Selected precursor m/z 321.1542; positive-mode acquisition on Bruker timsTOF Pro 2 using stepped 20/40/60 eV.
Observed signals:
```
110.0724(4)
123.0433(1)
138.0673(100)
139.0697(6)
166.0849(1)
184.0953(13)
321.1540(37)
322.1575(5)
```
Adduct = [M+H]+
Formula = C13H19F3N4O2
Smiles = Cc1cc(NC(=O)N2CCCC(O)(C(F)(F)F)CC2)n(C)n1
